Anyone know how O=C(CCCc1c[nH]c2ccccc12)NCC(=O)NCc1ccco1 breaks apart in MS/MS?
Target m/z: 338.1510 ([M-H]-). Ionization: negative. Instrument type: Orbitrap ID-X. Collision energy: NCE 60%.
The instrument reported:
    mz[41.9981]=19 <CNO->
    mz[66.0344]=26 <C4H4N->
    mz[67.0184]=28 <C4H3O->
    mz[73.0402]=86 <C2H5N2O->
    mz[96.0450]=100 <C5H6NO->
    mz[153.0662]=26 <C7H9N2O2->
    mz[156.0812]=20 <C11H10N->
    mz[166.0655]=12 <C12H8N->
